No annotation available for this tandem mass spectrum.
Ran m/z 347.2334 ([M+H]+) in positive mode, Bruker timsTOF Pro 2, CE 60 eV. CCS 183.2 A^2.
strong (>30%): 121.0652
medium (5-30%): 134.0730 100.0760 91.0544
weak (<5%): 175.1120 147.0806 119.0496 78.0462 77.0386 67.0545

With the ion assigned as [M+H]+, the free molecule has mass 347.2334 - 1.0073 = 346.2261.
Taking C20H30N2O3 from the 19 candidates at 10 ppm (+1.4 ppm error, RDBE 7).
Fragment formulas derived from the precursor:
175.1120 C12H15O+, loss of C8H16N2O2
134.0730 C9H10O+, loss of C11H21N2O2
121.0652 C8H9O+, loss of C12H22N2O2
100.0760 C5H10NO+, loss of C15H21NO2; methylene-morpholinium
91.0544 C7H7+, loss of C13H24N2O3
Correct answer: COc1ccc(C2(NC(=O)C(C)CN3CCOCC3)CCCC2)cc1 with formula C20H30N2O3
